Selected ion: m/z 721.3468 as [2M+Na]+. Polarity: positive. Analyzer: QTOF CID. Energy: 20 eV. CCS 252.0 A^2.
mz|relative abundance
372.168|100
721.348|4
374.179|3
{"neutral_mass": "349.1790", "formula": "C21H23N3O2", "precursor_ion": "C42H46N6NaO4+"}
